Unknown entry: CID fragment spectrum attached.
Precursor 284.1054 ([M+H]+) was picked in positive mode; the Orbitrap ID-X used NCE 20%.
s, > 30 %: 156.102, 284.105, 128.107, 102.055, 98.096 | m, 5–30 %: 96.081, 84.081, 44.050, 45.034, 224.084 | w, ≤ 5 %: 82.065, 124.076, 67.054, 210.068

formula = C14H18ClNO3
smiles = COCC(=O)N1CCC(Oc2ccccc2Cl)CC1
name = 1-[4-(2-chlorophenoxy)piperidin-1-yl]-2-methoxyethan-1-one
